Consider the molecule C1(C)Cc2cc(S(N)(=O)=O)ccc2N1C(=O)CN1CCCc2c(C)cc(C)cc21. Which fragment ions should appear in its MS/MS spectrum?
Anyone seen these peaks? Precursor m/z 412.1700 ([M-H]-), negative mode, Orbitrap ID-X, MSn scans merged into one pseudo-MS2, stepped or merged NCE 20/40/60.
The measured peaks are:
195.0233	999
116.0507	378
412.1700	245
77.9655	200
78.9733	178
115.0429	135
79.9812	109
61.9705	106
